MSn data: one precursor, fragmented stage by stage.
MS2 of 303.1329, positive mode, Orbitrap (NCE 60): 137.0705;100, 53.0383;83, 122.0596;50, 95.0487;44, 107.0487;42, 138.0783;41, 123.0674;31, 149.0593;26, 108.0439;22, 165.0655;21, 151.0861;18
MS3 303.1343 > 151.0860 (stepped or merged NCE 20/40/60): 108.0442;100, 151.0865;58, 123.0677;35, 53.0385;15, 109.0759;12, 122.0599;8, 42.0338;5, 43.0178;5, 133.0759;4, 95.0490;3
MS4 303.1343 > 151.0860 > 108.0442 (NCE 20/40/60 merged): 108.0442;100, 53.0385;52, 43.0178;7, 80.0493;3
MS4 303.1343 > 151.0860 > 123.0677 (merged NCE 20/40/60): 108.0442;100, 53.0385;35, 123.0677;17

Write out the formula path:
C16H19N2O4+ -(C8H8O3)-> C8H11N2O+ -(C2H5N)-> C6H6NO+
C16H19N2O4+ -(C8H8O3)-> C8H11N2O+ -(CH2N)-> C7H9NO+
1. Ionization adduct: [M+H]+
2. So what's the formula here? C16H18N2O4
3. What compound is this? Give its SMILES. COc1ccc(OCC(=O)NN=C(C)c2ccc(C)o2)cc1
